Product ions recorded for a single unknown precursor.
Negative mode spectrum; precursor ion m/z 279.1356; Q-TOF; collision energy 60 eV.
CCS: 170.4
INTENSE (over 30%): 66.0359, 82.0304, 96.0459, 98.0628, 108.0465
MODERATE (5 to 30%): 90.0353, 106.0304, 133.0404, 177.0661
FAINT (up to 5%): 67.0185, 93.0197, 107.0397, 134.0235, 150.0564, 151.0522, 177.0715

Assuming [M-H]-, subtracting the adduct gives 279.1356 + 1.0073 = 280.1429 Da for the neutral.
10 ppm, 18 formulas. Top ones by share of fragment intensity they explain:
C14H20N2O4 +2.0 ppm, 98%
C11H21FN2O5 -2.0 ppm, 81%
C8H21N6O3P +5.7 ppm, 91%
C12H17FN6O -6.8 ppm, 99%
Result: C14H20N2O4 (+2.0 ppm, RDBE 6). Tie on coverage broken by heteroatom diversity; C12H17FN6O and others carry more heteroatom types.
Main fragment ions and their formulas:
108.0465 C6H6NO-, loss of C8H13NO3
98.0628 C5H8NO-, loss of C9H11NO3
96.0459 C5H6NO-, loss of C9H13NO3
82.0304 C4H4NO-, loss of C10H15NO3
66.0359 C4H4N-, loss of C10H15NO4
Fragment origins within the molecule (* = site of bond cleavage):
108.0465 *c1ccc(C)[nH]c1=O
82.0304 *CC(C)NC(*)=O
Spectrum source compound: CCOC(=O)CCC(C)NC(=O)c1ccc(C)[nH]c1=O, C14H20N2O4.
